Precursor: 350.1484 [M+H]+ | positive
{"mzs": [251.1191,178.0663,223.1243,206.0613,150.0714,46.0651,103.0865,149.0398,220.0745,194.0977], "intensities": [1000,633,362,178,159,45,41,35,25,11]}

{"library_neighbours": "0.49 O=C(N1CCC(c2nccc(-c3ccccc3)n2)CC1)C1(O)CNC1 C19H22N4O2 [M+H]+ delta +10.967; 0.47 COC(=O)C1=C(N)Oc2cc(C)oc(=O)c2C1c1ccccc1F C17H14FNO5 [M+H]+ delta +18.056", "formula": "C15H19F4N3O2", "fragments": "251.1191 C13H16FN2O2+; 223.1243 C12H16FN2O+; 206.0613 C11H9FNO2+; 178.0663 C10H9FNO+; 150.0714 C9H9FN+", "smiles": "CCNC(=O)CNC(=O)C(NCC(F)(F)F)c1ccc(F)cc1C", "instrument": "Orbitrap ID-X", "collision_energy": "20% (normalized)"}
